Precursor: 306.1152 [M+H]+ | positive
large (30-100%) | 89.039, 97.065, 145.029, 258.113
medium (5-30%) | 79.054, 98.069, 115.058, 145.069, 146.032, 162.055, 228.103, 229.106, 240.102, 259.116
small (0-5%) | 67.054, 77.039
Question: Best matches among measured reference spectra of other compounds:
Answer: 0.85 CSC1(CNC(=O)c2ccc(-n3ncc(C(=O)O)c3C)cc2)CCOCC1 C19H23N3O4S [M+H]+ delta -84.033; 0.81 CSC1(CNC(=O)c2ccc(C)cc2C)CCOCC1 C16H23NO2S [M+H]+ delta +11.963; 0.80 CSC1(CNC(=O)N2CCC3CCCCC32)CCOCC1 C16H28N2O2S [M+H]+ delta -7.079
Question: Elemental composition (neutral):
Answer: C16H19NO3S
Question: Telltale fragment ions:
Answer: 77.039 = phenyl
Question: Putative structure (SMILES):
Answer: c1cccc2oc(C(=O)NCC3(SC)CCOCC3)cc12
Question: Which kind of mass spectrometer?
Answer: Bruker timsTOF Pro 2
Question: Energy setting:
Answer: stepped 20/40/60 eV
Question: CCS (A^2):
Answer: 171.2
